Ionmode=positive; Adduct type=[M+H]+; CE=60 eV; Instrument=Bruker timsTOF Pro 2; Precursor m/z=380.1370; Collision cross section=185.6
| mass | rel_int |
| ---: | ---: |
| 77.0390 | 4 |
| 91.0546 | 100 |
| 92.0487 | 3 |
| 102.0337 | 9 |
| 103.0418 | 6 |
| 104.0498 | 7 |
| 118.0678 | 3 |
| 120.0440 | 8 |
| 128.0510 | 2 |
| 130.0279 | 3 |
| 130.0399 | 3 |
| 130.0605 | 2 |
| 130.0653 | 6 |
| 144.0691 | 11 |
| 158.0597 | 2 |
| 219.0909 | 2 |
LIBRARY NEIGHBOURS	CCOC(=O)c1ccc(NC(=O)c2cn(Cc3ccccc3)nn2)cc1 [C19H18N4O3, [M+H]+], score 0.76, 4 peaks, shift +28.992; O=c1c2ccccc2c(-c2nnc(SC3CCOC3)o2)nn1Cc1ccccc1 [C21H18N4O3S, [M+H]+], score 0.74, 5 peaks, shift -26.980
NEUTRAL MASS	379.1281
FORMULA	C19H17N5O4
DIAGNOSTIC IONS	91.0546 = benzyl/tropylium, 77.0390 = phenyl
SMILES	O=C(O)CNC(=O)c1ccc(NC(=O)c2cn(Cc3ccccc3)nn2)cc1
NAME	2-{[4-(1-benzyl-1H-1,2,3-triazole-4-amido)phenyl]formamido}acetic acid
